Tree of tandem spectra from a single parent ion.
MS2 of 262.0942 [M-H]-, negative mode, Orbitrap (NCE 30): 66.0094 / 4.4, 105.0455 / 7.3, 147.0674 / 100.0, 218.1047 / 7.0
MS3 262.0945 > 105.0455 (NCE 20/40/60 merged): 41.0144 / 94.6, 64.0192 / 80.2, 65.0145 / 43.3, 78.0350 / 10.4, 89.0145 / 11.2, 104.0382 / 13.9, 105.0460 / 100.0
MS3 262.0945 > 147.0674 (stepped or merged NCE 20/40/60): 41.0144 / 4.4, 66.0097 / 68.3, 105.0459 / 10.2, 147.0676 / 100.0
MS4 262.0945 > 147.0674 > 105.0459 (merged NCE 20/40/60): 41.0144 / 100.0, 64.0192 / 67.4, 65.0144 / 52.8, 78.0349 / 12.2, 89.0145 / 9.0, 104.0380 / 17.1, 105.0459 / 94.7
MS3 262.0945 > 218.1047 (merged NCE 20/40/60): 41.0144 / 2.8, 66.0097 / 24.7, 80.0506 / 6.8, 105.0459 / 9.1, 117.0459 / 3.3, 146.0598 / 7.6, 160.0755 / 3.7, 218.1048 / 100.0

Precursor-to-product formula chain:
C11H12N5O3- -(C4H5NO3)-> C7H7N4- -(CH2N2)-> C6H5N2-
C11H12N5O3- -(CO2)-> C10H12N5O-
FORMULA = C11H13N5O3
SMILES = Cc1cc(C)n2nc(C(=O)N(C)CC(=O)O)nc2n1
